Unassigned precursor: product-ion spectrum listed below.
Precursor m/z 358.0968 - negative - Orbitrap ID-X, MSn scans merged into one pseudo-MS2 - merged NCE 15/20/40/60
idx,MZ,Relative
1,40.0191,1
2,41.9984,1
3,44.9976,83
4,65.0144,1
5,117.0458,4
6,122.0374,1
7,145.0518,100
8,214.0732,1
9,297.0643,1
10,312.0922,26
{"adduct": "[M+HCOO]-", "formula": "C15H15N5OS", "smiles": "O=C(Cc1ccsc1)NCCn1ccc(-c2cnccn2)n1"}
